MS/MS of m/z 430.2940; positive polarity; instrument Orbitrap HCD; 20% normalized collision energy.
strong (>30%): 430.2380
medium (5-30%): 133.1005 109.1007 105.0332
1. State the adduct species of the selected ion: [M+H-2H2O]+
2. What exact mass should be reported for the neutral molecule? 465.3090
3. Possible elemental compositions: C24H45F2NO3S (-2.1 ppm), C26H43NO6 (-2.5 ppm), C24H42F3NO4 (+2.7 ppm), C22H47N3O3S2 (+4.2 ppm); 19 CHNOPSFCl formulas within 5 ppm
4. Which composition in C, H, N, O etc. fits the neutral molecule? C26H43NO6
5. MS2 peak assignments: 133.1005 C10H13+; 109.1007 C8H13+
6. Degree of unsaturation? 6
